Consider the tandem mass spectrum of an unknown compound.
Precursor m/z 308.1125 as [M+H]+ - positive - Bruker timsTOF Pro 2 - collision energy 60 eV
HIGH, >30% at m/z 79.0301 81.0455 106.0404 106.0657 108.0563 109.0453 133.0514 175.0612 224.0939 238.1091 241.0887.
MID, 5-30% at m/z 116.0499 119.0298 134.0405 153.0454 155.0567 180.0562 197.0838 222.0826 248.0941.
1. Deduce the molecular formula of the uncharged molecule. C14H12F3N5
2. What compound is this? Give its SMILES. Cn1cnc2c(Nc3cccc(CC(F)(F)F)c3)ncnc21
